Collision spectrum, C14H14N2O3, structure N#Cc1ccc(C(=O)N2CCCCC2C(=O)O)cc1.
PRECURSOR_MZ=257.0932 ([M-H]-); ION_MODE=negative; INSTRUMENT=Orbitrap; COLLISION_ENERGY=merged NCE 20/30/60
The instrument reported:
| m/z | rel. int. | ion |
|---|---|---|
| 82.0659 | 4 | C5H8N- |
| 102.0347 | 100 | C7H4N- |
| 146.0246 | 5 | C8H4NO2- |
| 183.0923 | 7 | C12H11N2- |
| 185.1080 | 10 | C12H13N2- |
| 211.0879 | 4 | C13H11N2O- |
| 213.1030 | 4 | C13H13N2O- |
| 257.0926 | 20 | C14H13N2O3- |
